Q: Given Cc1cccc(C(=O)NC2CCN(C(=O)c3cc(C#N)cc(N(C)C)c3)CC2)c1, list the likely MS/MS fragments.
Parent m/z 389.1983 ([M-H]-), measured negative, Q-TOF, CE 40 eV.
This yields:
Ion m/z      intensity    Ion
======================================
133.0657     787          C9H9O-
133.0716     116
134.0603     1000         C8H8NO-
145.0775     489          C9H9N2-
147.0799     89           C10H11O-
160.0760     495          C10H10NO-
188.0841     169          C10H10N3O-
188.1086     532          C12H14NO-
200.0858     25
212.0852     61           C12H10N3O-
215.1264     30
241.1091     98           C13H13N4O-
361.2045     30           C22H25N4O-
387.1797     59
389.2000     194          C23H25N4O2-
